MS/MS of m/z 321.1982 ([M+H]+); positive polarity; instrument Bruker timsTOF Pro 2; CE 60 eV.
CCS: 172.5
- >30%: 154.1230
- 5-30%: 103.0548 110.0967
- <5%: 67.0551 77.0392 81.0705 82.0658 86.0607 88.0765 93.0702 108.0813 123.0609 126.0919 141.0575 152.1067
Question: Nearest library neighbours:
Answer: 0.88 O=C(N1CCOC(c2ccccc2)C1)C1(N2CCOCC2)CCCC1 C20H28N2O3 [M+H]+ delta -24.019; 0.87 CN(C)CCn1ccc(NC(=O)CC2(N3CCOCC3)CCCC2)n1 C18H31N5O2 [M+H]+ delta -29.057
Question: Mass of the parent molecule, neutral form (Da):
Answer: 320.1900
Question: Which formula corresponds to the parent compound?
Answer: C18H25FN2O2
Question: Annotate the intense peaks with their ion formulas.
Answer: 154.1230 C9H16NO+, 110.0967 C7H12N+
Question: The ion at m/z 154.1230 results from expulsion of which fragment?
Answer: C9H10FNO
Question: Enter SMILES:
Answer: O=C(NCCc1ccc(F)cc1)C1(N2CCOCC2)CCCC1
Question: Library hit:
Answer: N-[2-(4-fluorophenyl)ethyl]-1-(morpholin-4-yl)cyclopentane-1-carboxamide
